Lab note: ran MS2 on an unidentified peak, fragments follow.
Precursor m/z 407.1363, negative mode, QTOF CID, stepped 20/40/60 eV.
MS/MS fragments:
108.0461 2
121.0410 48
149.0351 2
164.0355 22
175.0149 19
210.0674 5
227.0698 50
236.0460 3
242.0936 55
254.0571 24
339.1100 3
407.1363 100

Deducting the [M-H]- adduct from the precursor gives 407.1363 + 1.0073 = 408.1436 Da.
Q: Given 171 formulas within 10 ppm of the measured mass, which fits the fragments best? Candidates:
C21H20N4O5 +0.5 ppm, 100%
C12H22F2N10S2 -0.6 ppm, 100%
C14H20N10O3S -1.2 ppm, 100%
C11H18F2N10O5 +1.5 ppm, 100%
Candidate C21H20N4O5 preferred (+0.5 ppm, RDBE 14); candidates such as C12H22F2N10S2 achieve the same coverage only with more heteroatom kinds.
How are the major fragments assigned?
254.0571 C13H8N3O3-, loss of C8H11NO2
242.0936 C13H12N3O2-, loss of C8H7NO3
210.0674 C12H8N3O-, loss of C9H11NO4
164.0355 C8H6NO3-, loss of C13H13N3O2
121.0410 C6H5N2O-, loss of C15H14N2O4
Substructures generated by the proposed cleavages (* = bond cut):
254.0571 *Oc1cc(NC(*)=O)ccc1NC(=O)c1cccnc1
242.0936 *Nc1ccc(NC(=O)c2cccnc2)c(OC)c1
210.0674 *Nc1ccc(NC(=O)c2cccnc2)c(*)c1
164.0355 *C(=O)C(C)NC(=O)c1ccoc1
Formula C21H20N4O5 - structure COc1cc(NC(=O)C(C)NC(=O)c2ccoc2)ccc1NC(=O)c1cccnc1.
